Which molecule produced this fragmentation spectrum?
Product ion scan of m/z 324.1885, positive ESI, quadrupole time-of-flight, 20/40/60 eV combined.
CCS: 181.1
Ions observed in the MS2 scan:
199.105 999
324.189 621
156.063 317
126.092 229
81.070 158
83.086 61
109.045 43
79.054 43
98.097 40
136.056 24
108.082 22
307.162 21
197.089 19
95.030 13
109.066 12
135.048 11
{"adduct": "[M+H]+", "neutral_mass": "323.1809", "precursor_ion": "C17H24F2N3O+", "fragments": "199.105 C10H13F2N2+; 156.063 C8H8F2N+; 126.092 C7H12NO+; 83.086 C6H11+; 81.070 C6H9+", "diagnostic_ions": "109.045 = fluorobenzyl", "formula": "C17H23F2N3O", "rdbe": "7", "groups": "amide; primary amine; aniline nitrogen; benzene ring; piperazine; aryl fluoride", "smiles": "NC1CCCC(C(=O)N2CCN(c3cc(F)ccc3F)CC2)C1"}
